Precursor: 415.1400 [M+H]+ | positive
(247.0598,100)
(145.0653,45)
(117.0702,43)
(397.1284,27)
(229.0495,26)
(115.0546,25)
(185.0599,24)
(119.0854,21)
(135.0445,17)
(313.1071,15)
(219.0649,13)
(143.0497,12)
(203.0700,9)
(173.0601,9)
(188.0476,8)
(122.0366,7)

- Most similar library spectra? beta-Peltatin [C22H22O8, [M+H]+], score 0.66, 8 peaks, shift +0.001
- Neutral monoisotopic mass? 414.1315
- Suggest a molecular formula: C22H22O8
- Elemental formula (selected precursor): C22H23O8+
- Give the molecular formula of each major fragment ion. 397.1284 C22H21O7+, 247.0598 C13H11O5+, 229.0495 C13H9O4+, 145.0653 C10H9O+, 115.0546 C9H7+
- What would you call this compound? podophyllotoxin
- Structure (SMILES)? COc1cc(C2c3cc4c(cc3C(O)C3COC(=O)C23)OCO4)cc(OC)c1OC
- Which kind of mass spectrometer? Orbitrap ID-X
- CE: NCE 15/20/60 merged
